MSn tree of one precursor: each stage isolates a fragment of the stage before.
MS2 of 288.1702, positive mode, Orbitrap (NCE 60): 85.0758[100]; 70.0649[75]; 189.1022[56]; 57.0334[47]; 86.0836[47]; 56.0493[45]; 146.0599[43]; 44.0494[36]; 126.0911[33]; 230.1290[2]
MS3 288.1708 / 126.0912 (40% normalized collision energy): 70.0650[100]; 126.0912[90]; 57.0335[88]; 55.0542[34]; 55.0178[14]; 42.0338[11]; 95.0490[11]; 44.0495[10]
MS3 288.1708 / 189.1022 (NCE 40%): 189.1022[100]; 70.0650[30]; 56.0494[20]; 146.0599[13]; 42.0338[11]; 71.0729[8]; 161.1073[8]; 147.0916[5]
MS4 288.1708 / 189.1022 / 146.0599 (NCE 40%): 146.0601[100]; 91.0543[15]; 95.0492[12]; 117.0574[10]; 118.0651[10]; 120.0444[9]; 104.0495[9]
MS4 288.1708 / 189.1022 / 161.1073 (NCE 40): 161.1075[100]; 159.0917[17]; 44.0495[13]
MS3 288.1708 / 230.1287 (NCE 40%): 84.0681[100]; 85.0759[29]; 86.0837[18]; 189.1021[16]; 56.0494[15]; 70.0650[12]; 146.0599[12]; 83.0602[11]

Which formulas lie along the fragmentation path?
C16H22N3O2+, minus C9H10N2O gives C7H12NO+
C16H22N3O2+, minus C5H9NO gives C11H13N2O+, minus C2H5N gives C9H8NO+
C16H22N3O2+, minus C5H9NO gives C11H13N2O+, minus CO gives C10H13N2+
C16H22N3O2+, minus C3H6O gives C13H16N3O+
Give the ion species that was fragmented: [M+H]+. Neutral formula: C16H21N3O2. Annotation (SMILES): CCC(=O)N1CCN(CCOc2ccccc2C#N)CC1.
